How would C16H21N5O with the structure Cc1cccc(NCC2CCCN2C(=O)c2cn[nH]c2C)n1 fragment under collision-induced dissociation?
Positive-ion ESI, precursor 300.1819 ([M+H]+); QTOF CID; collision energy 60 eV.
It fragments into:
over 30%: 109.041 [C5H5N2O+]. 5 to 30%: 82.030 [C4H4NO+] 84.082 [C5H10N+] 109.077 [C6H9N2+]. up to 5%: 92.050 [C6H6N+] 192.114 [C10H14N3O+].
Collision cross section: 170.8
